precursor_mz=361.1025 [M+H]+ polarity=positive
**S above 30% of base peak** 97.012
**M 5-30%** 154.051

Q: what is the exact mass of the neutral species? 360.0944. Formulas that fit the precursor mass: C18H17FN2O3S (+2.3 ppm), C21H13F5 (+4.1 ppm), C10H16ClF3N6O3 (+7.7 ppm); 124 CHNOPSFCl formulas within 10 ppm. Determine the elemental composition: C18H17FN2O3S. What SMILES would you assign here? O=C1CCC(=O)N1CCC(=O)N(Cc1cccs1)c1ccc(F)cc1. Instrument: Bruker timsTOF Pro 2. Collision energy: 20 eV. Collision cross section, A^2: 182.8.
